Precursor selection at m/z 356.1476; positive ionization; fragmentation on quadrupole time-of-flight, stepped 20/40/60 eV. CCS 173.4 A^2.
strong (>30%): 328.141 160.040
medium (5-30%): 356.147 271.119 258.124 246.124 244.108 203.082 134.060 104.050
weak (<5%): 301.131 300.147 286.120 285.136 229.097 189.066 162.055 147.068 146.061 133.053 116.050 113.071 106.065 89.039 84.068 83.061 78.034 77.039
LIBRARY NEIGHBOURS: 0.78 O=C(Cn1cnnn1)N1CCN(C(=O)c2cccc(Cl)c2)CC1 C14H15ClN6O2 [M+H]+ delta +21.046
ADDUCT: [M+H]+
CANDIDATE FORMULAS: C16H17N7O3 (+2.9 ppm), C14H27Cl2N3O3 (-7.4 ppm), C9H22FN9OS2 (+8.6 ppm); 64 CHNOPSFCl formulas within 10 ppm
FORMULA: C16H17N7O3
SMILES: n1ncn(CC(=O)N2CCN(C(=O)c3cc4nc(C)ccc4o3)CC2)n1
